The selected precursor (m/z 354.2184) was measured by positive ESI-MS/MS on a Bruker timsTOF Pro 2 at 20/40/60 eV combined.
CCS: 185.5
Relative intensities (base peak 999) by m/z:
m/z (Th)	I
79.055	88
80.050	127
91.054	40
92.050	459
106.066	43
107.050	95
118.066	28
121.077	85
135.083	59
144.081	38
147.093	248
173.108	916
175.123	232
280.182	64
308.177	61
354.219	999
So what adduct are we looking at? [M+H]+. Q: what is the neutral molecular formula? C21H27N3O2. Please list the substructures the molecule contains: amide; tertiary amine; benzene ring; pyridine; piperidine. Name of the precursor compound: 2-ethoxy-2-phenyl-N-{1-[(pyridin-4-yl)methyl]piperidin-4-yl}acetamide. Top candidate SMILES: CCOC(C(=O)NC1CCN(Cc2ccncc2)CC1)c1ccccc1.
